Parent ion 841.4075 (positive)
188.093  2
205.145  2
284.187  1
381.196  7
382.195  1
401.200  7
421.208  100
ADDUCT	[2M+H]+
FORMULA	C19H23F3N8
SMILES	Cc1c(N2CCN(c3cc(C4(C)CC4)n[nH]3)CC2)nn2c(C(F)(F)F)nnc2c1C
INSTRUMENT	Bruker timsTOF Pro 2
COLLISION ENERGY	stepped 20/40/60 eV
CCS	284.9
